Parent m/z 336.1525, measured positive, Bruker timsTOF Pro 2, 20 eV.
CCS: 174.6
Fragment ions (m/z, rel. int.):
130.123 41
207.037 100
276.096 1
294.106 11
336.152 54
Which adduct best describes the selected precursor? [M+H]+
Give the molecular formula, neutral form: C17H19F2N3O2
Give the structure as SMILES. CC(C)OC1CCN(C(=O)c2c[nH]nc2-c2c(F)cccc2F)C1
